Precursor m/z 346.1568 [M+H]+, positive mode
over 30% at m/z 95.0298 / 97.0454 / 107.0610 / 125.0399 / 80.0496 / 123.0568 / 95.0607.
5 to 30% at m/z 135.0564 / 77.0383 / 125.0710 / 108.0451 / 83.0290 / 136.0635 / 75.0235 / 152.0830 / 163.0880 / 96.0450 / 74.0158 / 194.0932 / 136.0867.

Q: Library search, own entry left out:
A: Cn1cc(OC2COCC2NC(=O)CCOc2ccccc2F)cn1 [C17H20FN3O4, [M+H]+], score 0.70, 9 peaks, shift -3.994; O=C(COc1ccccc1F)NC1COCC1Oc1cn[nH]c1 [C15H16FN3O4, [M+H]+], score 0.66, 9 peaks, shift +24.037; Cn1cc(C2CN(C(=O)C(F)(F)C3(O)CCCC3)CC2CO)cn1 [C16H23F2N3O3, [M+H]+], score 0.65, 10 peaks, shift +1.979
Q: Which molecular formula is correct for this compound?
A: C18H20FN3O3
Q: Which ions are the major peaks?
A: 125.0399 C7H6FO+, 97.0454 C6H6F+, 95.0607 C5H7N2+, 95.0298 C6H4F+, 80.0496 C5H6N+
Q: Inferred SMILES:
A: CC(=O)N1CCc2c(ncn(CCCOc3ccc(F)cc3)c2=O)C1
Q: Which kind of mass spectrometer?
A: Bruker timsTOF Pro 2
Q: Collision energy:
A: 60 eV
Q: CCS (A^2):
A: 175.6
